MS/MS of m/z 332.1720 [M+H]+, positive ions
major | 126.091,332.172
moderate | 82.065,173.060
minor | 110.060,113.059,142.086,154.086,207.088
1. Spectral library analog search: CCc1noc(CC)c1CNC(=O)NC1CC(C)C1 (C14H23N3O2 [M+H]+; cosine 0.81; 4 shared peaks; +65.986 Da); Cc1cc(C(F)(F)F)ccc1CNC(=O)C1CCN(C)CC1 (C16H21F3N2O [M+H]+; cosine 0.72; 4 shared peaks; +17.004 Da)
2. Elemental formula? C16H21N5O3
3. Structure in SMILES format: Cn1c(=O)c2cc(NC(=O)CCC3CCNC3)cnc2n(C)c1=O
4. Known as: N-{1,3-dimethyl-2,4-dioxo-1H,2H,3H,4H-pyrido[2,3-d]pyrimidin-6-yl}-3-(pyrrolidin-3-yl)propanamide
5. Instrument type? Orbitrap ID-X
6. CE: NCE 20%
